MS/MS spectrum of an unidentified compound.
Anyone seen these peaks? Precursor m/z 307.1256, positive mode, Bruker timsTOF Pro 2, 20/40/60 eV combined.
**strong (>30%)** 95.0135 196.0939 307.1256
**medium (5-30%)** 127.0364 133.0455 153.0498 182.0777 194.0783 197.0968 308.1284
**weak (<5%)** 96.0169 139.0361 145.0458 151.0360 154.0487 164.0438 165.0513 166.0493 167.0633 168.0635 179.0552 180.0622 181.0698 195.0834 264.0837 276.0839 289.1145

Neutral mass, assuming [M+H]+: 307.1256 - 1.0073 = 306.1183 Da.
Elemental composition C16H16F2N2O2 (+1.1 ppm, RDBE 9), picked from 41 formulas within 10 ppm.
Interpretation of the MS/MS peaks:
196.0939 C11H12F2N+, loss of C5H5NO2
194.0783 C11H10F2N+, loss of C5H7NO2
182.0777 C10H10F2N+, loss of C6H7NO2
181.0698 C10H9F2N+, loss of C6H8NO2
180.0622 C10H8F2N+, loss of C6H9NO2
165.0513 C10H7F2+, loss of C6H10N2O2
153.0498 C9H7F2+, loss of C7H10N2O2
127.0364 C7H5F2+, loss of C9H12N2O2
95.0135 C5H3O2+, loss of C11H14F2N2
Pretty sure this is CN1CCC(NC(=O)c2ccoc2)C1c1ccc(F)c(F)c1 - formula checks out as C16H16F2N2O2.
The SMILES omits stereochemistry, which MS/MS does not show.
